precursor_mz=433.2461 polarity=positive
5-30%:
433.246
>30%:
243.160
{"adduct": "[M+H]+", "formula": "C23H28N8O", "smiles": "Cc1cc(N2CCC(COc3cc(-n4nc(C)cc4C)ncn3)CC2)n2nc(C)cc2n1", "instrument": "Orbitrap ID-X", "collision_energy": "NCE 20%"}
